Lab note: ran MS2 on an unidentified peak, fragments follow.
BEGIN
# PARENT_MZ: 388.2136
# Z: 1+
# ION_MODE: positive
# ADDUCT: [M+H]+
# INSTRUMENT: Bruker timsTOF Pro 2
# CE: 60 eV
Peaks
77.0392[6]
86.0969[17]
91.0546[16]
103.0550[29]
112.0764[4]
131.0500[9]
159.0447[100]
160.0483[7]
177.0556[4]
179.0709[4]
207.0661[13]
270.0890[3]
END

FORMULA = C22H29NO5
SMILES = COc1c(C)c2c(c(O)c1CC=C(C)CCC(=O)N1CCCCC1)C(=O)OC2
